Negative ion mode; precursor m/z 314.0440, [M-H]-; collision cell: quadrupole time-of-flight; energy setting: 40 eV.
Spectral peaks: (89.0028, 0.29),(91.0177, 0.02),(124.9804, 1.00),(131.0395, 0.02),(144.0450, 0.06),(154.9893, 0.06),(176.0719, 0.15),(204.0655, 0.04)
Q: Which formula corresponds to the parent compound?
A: C13H14ClNO6
Q: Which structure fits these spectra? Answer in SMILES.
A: COCCC(NC(=O)c1cc(Cl)c2c(c1)OCO2)C(=O)O
